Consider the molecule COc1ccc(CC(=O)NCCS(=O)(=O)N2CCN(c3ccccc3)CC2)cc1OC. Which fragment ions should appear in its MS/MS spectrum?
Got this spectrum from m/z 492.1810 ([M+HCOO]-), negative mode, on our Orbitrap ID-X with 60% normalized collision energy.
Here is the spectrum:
44.9977 100
64.9697 74 HO2S-
63.9619 26 O2S-
225.0695 15 C10H13N2O2S-
120.0119 11 C3H6NO2S-
106.0656 6 C7H8N-
